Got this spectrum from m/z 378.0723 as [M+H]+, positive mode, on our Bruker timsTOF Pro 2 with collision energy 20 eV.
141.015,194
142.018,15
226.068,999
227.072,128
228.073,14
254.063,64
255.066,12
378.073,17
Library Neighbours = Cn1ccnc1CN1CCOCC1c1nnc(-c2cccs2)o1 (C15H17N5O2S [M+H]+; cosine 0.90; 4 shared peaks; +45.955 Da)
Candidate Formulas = C10H19ClF2N5O2PS (-0.9 ppm), C17H13F2N3O3S (+1.2 ppm), C13H12N7O5P (+3.4 ppm); 155 CHNOPSFCl formulas within 10 ppm
Formula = C17H13F2N3O3S
Fragments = 141.015 C7H3F2O+
Rdbe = 12
Groups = amide; benzene ring; morpholine; thiophene; aryl fluoride
Name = 4-(2,3-difluorobenzoyl)-3-[3-(thiophen-2-yl)-1,2,4-oxadiazol-5-yl]morpholine
Smiles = O=C(c1cccc(F)c1F)N1CCOCC1c1nc(-c2cccs2)no1
